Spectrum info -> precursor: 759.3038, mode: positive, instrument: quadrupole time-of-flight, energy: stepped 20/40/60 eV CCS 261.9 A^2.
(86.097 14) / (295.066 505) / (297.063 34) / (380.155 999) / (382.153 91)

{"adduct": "[2M+H]+", "formula": "C17H22FN5O2S", "fragments": "295.066 C12H12FN4O2S+", "groups": "sulfonamide; benzene ring; piperidine; aryl fluoride", "smiles": "O=S(=O)(NC1CCc2nnc(-c3ccc(F)cc3)n2C1)N1CCCCC1"}
